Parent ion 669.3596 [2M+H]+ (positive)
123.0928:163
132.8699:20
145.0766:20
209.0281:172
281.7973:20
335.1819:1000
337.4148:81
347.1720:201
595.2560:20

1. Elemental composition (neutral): C15H22N6O3
2. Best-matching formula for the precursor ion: C30H45N12O6+
3. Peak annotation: 335.1819 C15H23N6O3+, 123.0928 C7H11N2+
4. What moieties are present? amide; methoxy; pyrrolidine; pyrazole
5. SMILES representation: c1(OCC(=O)N2CC(OC)CC2c2ncn[nH]2)c(C)nn(C)c1C
6. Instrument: Bruker timsTOF Pro 2
7. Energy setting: 40 eV
8. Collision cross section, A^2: 236.4
